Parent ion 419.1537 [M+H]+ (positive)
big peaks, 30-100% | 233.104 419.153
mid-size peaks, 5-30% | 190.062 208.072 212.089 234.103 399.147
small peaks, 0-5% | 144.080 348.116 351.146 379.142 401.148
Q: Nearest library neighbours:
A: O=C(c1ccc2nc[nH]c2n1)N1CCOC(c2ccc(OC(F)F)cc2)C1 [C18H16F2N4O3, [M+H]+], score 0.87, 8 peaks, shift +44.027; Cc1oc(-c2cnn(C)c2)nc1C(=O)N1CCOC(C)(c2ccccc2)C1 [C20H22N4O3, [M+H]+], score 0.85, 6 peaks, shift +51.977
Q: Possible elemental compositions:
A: C20H20F2N4O4 (+2.8 ppm), C20H20F6N2O (-3.7 ppm), C17H24F2N4O4S (-5.3 ppm); 188 CHNOPSFCl formulas within 10 ppm
Q: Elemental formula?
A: C20H20F2N4O4
Q: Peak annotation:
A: 399.147 C20H20FN4O4+; 233.104 C11H13N4O2+; 212.089 C11H12F2NO+; 190.062 C9H8N3O2+
Q: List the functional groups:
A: amide, benzene ring, morpholine, pyrazole
Q: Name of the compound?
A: 2-[3-(difluoromethoxy)phenyl]-4-[5-methyl-2-(1-methyl-1H-pyrazol-4-yl)-1,3-oxazole-4-carbonyl]morpholine
Q: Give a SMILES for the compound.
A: Cc1oc(-c2cnn(C)c2)nc1C(=O)N1CCOC(c2cccc(OC(F)F)c2)C1
Q: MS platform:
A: Bruker timsTOF Pro 2
Q: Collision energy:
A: 20 eV
Q: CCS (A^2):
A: 190.2
